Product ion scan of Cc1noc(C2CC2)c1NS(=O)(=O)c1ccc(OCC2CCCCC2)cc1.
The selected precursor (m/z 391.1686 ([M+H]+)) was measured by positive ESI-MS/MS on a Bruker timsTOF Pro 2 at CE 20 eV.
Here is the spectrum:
253.090 [100], 156.996 [60], 391.169 [26], 138.079 [14], 141.001 [13], 95.086 [10], 159.011 [8], 97.102 [5], 237.094 [4], 93.034 [3]
